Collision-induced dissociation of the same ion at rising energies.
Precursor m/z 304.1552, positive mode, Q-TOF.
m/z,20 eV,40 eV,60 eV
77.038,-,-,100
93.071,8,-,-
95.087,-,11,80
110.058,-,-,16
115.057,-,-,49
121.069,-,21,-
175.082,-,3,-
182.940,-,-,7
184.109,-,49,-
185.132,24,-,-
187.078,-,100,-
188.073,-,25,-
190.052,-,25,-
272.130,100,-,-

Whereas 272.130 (C16H18NO3+) is the most intense fragment under gentle conditions, 77.038 (C6H5+) prevails under harsh ones.
adduct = [M+H]+
fragments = 272.130 C16H18NO3+, 190.052 C10H8NO3+, 188.073 C11H10NO2+, 95.087 C7H11+, 77.038 C6H5+
formula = C17H21NO4
smiles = COCc1cc(NC(=O)C23CCC(CC2)C3)cc(C(=O)O)c1
